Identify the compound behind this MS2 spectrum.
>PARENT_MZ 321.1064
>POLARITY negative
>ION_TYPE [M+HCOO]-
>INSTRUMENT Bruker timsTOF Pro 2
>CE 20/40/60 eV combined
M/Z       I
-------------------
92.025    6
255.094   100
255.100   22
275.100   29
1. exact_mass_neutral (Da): 276.1086
2. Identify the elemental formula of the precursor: C13H16F3N2O4-
3. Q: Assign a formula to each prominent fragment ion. 275.100 C12H14F3N2O2-; 255.094 C12H13F2N2O2-; 92.025 C6H4O-
4. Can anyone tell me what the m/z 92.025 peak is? C6H4O-
5. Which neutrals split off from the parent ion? CH2O2 (formic acid from the adduct) to 275.100
6. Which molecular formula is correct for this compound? C12H15F3N2O2
7. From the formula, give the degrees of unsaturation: 5
8. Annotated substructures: amide; aniline nitrogen; benzene ring; trifluoromethyl
9. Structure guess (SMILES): C(CC)(Nc1cccc(OCC(F)(F)F)c1)C(N)=O
